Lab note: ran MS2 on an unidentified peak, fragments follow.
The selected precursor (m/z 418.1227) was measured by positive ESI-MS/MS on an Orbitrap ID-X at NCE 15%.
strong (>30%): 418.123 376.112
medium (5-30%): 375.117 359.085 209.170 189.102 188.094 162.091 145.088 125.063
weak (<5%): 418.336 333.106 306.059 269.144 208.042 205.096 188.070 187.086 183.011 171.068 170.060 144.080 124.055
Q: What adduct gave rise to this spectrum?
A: [M+H]+
Q: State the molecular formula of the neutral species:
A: C20H20FN3O4S
Q: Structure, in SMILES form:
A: CC(=O)Nc1onc(C)c1-c1ccc(C)c(S(=O)(=O)Nc2ccc(F)cc2C)c1
Q: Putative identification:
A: N-(4-{3-[(4-FLUORO-2-METHYLPHENYL)SULFAMOYL]-4-METHYLPHENYL}-3-METHYL-1,2-OXAZOL-5-YL)ACETAMIDE
